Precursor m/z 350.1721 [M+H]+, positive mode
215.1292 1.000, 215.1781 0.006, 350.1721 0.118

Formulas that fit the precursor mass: C10H20F5N7O (-0.4 ppm), C18H19N7O (-0.8 ppm), C12H24ClF4N5 (-2.3 ppm), C17H23N3O5 (+3.0 ppm); 25 CHNOPSFCl formulas within 5 ppm. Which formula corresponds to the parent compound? C18H19N7O. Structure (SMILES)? c12ccc(OCC3CCN(c4ccn5nccc5n4)CC3)nn1ccn2. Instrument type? Orbitrap ID-X. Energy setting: NCE 15%.
